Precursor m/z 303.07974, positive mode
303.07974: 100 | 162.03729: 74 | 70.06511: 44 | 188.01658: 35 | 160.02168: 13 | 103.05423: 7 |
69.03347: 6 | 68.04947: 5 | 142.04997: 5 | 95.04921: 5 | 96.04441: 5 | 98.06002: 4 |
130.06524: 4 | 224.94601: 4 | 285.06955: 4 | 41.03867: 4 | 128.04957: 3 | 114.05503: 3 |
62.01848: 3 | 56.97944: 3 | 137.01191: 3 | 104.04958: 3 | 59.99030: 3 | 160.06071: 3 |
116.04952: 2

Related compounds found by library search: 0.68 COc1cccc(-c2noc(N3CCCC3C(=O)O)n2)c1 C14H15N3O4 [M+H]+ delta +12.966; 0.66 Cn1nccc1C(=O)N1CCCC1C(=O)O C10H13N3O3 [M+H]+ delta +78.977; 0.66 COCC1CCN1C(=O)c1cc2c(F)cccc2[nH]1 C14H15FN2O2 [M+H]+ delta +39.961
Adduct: [M+H]+
Neutral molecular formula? C15H14N2O3S
SMILES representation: O=C(O)C1CCN(C(=O)c2cc(-c3ccccc3)ns2)C1
Instrument: Orbitrap ID-X
Collision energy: NCE 20/45/60 merged
